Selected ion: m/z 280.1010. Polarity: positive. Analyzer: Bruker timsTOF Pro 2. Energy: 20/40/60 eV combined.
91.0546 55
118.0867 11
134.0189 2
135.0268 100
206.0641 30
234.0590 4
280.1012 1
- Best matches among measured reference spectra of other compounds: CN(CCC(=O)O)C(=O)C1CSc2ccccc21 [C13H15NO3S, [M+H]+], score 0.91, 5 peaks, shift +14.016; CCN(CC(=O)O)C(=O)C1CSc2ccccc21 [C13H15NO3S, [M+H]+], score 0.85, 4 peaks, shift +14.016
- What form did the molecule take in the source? [M+H]+
- State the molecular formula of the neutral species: C14H17NO3S
- Which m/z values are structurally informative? 91.0546 = benzyl/tropylium
- Compound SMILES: CCOC(=O)C(C)NC(=O)C1Cc2ccccc2S1
- So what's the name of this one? ethyl 2-[(2,3-dihydro-1-benzothiophen-2-yl)formamido]propanoate
